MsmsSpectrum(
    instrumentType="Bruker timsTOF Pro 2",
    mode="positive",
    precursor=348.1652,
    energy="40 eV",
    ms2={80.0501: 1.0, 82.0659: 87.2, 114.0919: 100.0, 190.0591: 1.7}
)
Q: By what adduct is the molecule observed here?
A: [M+H]+
Q: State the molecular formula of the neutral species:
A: C14H20F3N5O2
Q: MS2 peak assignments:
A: 114.0919 C6H12NO+, 82.0659 C5H8N+
Q: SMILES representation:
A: COC1CC(C(=O)NCCNc2nccc(C(F)(F)F)n2)N(C)C1
Q: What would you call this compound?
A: (2S,4S)-4-methoxy-1-methyl-N-(2-{[4-(trifluoromethyl)pyrimidin-2-yl]amino}ethyl)pyrrolidine-2-carboxamide
